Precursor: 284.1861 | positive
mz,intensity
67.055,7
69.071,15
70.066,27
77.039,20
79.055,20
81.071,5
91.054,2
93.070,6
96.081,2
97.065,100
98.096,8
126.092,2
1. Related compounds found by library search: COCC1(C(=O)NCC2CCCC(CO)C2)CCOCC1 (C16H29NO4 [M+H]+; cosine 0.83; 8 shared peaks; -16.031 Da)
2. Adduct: [M+H]+
3. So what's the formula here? C15H25NO4
4. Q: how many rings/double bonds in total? 4
5. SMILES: CC(CN(C(=O)C1C(C)OC(C)C1C)C1CC1)C(=O)O
6. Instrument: Bruker timsTOF Pro 2
7. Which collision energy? 60 eV
8. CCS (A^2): 237.2
